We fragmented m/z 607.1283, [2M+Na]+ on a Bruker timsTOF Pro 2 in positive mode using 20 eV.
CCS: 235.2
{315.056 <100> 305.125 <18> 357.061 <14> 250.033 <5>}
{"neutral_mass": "292.0693", "formula": "C11H14F2N2O3S", "precursor_ion": "C22H28F4N4NaO6S2+"}
